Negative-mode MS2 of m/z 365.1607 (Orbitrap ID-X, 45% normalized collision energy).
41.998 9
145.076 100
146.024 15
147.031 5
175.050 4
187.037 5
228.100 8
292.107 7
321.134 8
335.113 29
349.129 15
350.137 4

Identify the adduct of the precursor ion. [M-H]-
Proposed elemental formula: C20H22N4O3
Identify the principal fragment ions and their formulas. 349.129 C19H17N4O3-; 335.113 C18H15N4O3-; 321.134 C18H17N4O2-; 228.100 C12H12N4O-; 41.998 CNO-
Which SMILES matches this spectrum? COc1ccc(Cc2n[nH]c(Nc3cc(C)cc(C)c3)nc2=O)cc1OC
